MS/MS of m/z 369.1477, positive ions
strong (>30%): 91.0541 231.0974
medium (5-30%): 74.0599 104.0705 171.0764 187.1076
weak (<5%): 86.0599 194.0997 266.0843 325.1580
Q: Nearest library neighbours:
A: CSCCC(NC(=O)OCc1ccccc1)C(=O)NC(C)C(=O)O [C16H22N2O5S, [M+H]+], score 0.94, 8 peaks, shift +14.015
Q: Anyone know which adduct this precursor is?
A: [M+H]+
Q: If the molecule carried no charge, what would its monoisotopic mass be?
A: 368.1406
Q: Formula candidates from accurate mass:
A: C17H24N2O5S (-0.5 ppm), C11H23F3N2O8 (-0.6 ppm), C19H26Cl2N2O (-4.9 ppm); 53 CHNOPSFCl formulas within 5 ppm
Q: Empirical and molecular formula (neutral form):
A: C17H24N2O5S
Q: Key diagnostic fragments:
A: 91.0541 = benzyl/tropylium
Q: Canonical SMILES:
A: c1cccc(COC(=O)NC(CCSC)C(=O)NC(C)C(=O)OC)c1
Q: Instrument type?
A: Orbitrap ID-X
Q: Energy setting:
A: NCE 20
